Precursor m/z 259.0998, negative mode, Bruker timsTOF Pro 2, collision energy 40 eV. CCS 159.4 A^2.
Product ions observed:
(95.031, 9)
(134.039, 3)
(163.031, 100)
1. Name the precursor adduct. [M-H]-
2. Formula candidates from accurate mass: C13H13FN4O (-1.0 ppm), C16H12N4 (+3.4 ppm), C8H13F5N4 (+4.0 ppm), C13H16N4S (-9.6 ppm), C7H15F3N4O3 (-9.8 ppm); 20 CHNOPSFCl formulas within 10 ppm
3. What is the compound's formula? C13H13FN4O
4. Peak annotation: 95.031 C6H4F-
5. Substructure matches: amide, benzene ring, aryl fluoride
6. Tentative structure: Cc1nnc(NC(=O)c2cccc(F)c2)n1C1CC1
